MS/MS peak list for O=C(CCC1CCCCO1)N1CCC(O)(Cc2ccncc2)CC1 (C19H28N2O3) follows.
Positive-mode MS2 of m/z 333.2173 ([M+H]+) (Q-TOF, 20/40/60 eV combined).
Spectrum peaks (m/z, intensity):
STRONG (30-100%)	333.2181 [C19H29N2O3+]
MEDIUM (5-30%)	94.0654 [C6H8N+] / 95.0859 [C7H11+] / 97.0652 [C6H9O+] / 123.0810 [C8H11O+] / 141.0915 [C8H13O2+] / 146.0968 [C10H12N+] / 175.1237 [C11H15N2+] / 193.1342 [C11H17N2O+]
WEAK (0-5%)	81.0701 [C6H9+] / 132.0804 [C9H10N+] / 315.2080 [C19H27N2O2+]
